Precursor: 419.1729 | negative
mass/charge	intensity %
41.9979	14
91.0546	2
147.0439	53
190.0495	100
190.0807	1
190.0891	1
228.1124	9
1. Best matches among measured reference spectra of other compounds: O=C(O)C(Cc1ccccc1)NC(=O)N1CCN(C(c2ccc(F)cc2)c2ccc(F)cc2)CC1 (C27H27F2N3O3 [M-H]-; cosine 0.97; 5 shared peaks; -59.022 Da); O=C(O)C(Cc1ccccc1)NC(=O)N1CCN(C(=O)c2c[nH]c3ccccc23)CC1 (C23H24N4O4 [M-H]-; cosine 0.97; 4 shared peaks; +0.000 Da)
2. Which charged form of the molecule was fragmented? [M-H]-
3. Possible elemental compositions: C23H24N4O4 (+1.0 ppm), C17H30Cl2N6O2 (-1.3 ppm), C18H24F4N4O3 (+4.1 ppm); 73 CHNOPSFCl formulas within 5 ppm
4. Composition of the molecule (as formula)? C23H24N4O4
5. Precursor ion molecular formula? C23H23N4O4-
6. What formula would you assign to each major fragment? 41.9979 CNO-
7. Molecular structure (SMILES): O=C(O)C(Cc1ccccc1)NC(=O)N1CCN(C(=O)c2cc3ccccc3[nH]2)CC1
8. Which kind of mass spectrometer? Orbitrap ID-X
9. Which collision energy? NCE 30%
